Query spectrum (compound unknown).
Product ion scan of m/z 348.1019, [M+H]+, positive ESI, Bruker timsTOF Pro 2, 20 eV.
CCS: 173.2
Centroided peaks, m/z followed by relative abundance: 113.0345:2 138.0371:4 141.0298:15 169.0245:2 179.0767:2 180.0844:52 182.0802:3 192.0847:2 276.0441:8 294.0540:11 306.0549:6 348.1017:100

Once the [M+H]+ adduct is accounted for, M = 348.1019 - 1.0073 = 347.0946 Da.
84 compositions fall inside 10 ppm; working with C16H17N3O4S (+1.9 ppm; RDBE 10).
Annotated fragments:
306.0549 C13H12N3O4S+, loss of C3H6
294.0540 C12H12N3O4S+, loss of C4H6
276.0441 C12H10N3O3S+, loss of C4H8O
180.0844 C10H14NS+, loss of C6H4N2O4
141.0298 C5H5N2O3+, loss of C11H13NOS
138.0371 C7H8NS+, loss of C9H10N2O4
Fragment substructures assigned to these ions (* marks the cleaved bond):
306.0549 *CN(C(=O)CN1C(=O)C(=O)N(C)C1=O)c1ccccc1S*
294.0540 *Sc1ccccc1N(*)C(=O)CN1C(=O)C(=O)N(C)C1=O
180.0844 *N1CCC(C)Sc2ccccc21
141.0298 *CN1C(=O)C(=O)N(C)C1=O
Correct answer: CC1CCN(C(=O)CN2C(=O)C(=O)N(C)C2=O)c2ccccc2S1 with formula C16H17N3O4S
